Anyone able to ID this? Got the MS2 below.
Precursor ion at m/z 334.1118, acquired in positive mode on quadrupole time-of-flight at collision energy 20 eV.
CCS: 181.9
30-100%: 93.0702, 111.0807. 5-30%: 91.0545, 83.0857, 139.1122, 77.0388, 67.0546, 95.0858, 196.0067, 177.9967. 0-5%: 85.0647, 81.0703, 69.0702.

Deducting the [M+H]+ adduct from the precursor gives 334.1118 - 1.0073 = 333.1045 Da.
Entry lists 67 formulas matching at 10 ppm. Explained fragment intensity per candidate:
C17H17ClFN3O +0.3 ppm, 100%
C10H19N7O2S2 +1.1 ppm, 100%
C17H19NO4S +3.1 ppm, 100%
C10H14ClF2N9 +4.9 ppm, 100%
Both C17H19NO4S and C10H19N7O2S2 annotate the same product ions, yet the formula is C17H19NO4S (+3.1 ppm, RDBE 9).
Working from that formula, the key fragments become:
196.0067 C8H6NO3S+, loss of C9H14O
139.1122 C9H15O+, loss of C8H5NO3S
111.0807 C7H11O+, loss of C10H9NO3S
95.0858 C7H11+, loss of C10H9NO4S
93.0702 C7H9+, loss of C10H11NO4S
91.0545 C7H7+, loss of C10H13NO4S
83.0857 C6H11+, loss of C11H9NO4S
77.0388 C6H5+, loss of C11H15NO4S
67.0546 C5H7+, loss of C12H13NO4S
Spectrum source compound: CCOC1CC(OC(=O)c2csc(-c3ccco3)n2)C12CCC2, C17H19NO4S.
